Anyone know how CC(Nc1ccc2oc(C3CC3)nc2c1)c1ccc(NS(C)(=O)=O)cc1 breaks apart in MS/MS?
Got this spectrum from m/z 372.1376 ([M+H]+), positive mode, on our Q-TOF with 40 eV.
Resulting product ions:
- 119.0732,3 C8H9N+
- 120.0811,100 C8H10N+
- 174.0791,18 C10H10N2O+
- 175.0858,10 C10H11N2O+
- 198.0585,10 C9H12NO2S+
- 201.1045,2
- 278.1292,4 C17H16N3O+
- 372.1382,2 C19H22N3O3S+
